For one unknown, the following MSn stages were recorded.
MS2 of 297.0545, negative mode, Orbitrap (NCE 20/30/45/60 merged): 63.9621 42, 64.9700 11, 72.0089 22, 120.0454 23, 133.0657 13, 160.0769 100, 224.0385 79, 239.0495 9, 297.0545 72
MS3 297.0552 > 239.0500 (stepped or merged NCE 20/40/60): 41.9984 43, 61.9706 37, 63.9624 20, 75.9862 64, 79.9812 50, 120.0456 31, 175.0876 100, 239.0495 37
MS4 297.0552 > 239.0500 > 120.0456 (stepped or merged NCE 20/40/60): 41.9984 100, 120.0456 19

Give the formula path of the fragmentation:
C12H13N2O5S- -(C2H2O2)-> C10H11N2O3S- -(C3H5NO2S)-> C7H6NO-
1. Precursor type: [M-H]-
2. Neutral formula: C12H14N2O5S
3. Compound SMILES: O=C(O)CNS(=O)(=O)C1CN(C(=O)c2ccccc2)C1
